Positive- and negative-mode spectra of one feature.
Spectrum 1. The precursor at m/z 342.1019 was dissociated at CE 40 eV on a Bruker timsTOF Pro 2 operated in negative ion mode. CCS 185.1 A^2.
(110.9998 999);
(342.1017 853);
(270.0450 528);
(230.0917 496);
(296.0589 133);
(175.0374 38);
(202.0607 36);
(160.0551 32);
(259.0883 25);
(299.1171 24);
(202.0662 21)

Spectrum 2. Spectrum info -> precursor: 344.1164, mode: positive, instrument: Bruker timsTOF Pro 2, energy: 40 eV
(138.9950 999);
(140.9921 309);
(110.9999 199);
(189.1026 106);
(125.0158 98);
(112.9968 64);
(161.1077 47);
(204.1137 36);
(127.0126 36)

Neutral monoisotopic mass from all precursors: 343.1092 from 342.1019 as [M-H]-; 343.1091 from 344.1164 as [M+H]+.
1. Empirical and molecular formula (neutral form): C18H18ClN3O2
2. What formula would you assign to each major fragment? from the [M+H]+ precursor, 189.1026 C11H13N2O+; 161.1077 C10H13N2+; 138.9950 C7H4ClO+; 125.0158 C7H6Cl+; 110.9999 C6H4Cl+
3. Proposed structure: NC(=O)c1ccc(N2CCCC2)c(NC(=O)c2ccc(Cl)cc2)c1
